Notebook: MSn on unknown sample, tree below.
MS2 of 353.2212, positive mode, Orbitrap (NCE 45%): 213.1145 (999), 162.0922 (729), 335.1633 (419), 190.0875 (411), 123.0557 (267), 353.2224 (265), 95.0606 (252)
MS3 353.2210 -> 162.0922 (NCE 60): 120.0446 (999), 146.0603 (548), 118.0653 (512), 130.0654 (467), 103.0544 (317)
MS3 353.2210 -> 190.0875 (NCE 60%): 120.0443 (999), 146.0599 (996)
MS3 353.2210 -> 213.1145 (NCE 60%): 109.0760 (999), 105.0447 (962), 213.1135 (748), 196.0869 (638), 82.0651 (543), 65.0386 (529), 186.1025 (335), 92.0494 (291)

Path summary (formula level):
C20H30N2NaO2+ -(C10H18NNaO)-> C10H12NO+
C20H30N2NaO2+ -(C9H18NNa)-> C11H12NO2+
C20H30N2NaO2+ -(C6H15NNaO)-> C14H15NO+
Selected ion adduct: [M+Na]+. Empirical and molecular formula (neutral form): C20H30N2O2. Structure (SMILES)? C(=O)(CC(C)(C)C)NCC(=O)N1CCCC1CCc1ccccc1.
